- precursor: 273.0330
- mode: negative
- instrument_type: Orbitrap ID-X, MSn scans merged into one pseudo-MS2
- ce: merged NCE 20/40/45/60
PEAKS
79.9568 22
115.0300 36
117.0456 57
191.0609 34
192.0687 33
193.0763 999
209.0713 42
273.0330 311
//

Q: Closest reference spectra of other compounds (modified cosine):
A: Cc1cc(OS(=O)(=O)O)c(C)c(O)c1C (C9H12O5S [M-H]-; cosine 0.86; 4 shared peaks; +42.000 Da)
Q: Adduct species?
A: [M-H]-
Q: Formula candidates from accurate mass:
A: C9H14F3O2PS (-0.5 ppm), C12H12ClFO4 (-2.0 ppm), C13H10N2O3S (-3.4 ppm); 21 CHNOPSFCl formulas within 5 ppm
Q: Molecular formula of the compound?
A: C13H10N2O3S
Q: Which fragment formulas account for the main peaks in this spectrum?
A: 193.0763 C13H9N2-, 192.0687 C13H8N2-, 191.0609 C13H7N2-, 117.0456 C7H5N2-, 115.0300 C7H3N2-
Q: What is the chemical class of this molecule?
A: Organoheterocyclic compounds > Benzimidazoles > Phenylbenzimidazoles
Q: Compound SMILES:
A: O=S(=O)(O)c1ccc2nc(-c3ccccc3)[nH]c2c1
Q: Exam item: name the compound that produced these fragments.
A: Ensulizole
